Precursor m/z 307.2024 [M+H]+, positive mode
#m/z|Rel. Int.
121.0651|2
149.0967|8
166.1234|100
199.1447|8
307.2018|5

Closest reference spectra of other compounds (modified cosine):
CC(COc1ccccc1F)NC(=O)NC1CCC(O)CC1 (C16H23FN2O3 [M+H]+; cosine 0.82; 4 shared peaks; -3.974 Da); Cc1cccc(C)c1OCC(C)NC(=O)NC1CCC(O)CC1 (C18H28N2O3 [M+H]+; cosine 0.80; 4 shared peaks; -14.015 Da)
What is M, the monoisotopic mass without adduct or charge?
306.1943
What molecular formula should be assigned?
C17H26N2O3
Functional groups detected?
alcohol; urea; benzene ring
What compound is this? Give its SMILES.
C(C)(COc1cccc(C)c1)NC(=O)NC1CCC(O)CC1
Instrument:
Bruker timsTOF Pro 2
CE:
20 eV
CCS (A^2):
184.1
